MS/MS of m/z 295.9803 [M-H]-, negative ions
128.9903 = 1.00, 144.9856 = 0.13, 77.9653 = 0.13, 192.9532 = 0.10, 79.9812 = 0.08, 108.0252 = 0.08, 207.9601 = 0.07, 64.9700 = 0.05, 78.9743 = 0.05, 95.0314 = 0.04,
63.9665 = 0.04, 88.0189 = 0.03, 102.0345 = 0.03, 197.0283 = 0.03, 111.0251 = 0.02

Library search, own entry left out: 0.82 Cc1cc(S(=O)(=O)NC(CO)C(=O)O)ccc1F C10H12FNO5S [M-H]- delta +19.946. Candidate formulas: C9H9ClFNO5S (+0.6 ppm), C12H6Cl2FN3O (+1.3 ppm), C10H4FN3O5S (+6.8 ppm), C10H7F4NOS2 (-9.9 ppm); 59 CHNOPSFCl formulas within 10 ppm. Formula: C9H9ClFNO5S. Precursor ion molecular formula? C9H8ClFNO5S-. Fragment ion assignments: 192.9532 C6H3ClFO2S-, 128.9903 C6H3ClF-, 79.9812 H2NO2S-, 77.9653 NO2S-, 64.9700 HO2S-. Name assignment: (2R)-2-(3-chloro-4-fluorobenzenesulfonamido)-3-hydroxypropanoic acid. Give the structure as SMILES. O=C(O)C(CO)NS(=O)(=O)c1ccc(F)c(Cl)c1. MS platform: Bruker timsTOF Pro 2. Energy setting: 60 eV. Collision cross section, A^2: 156.2.
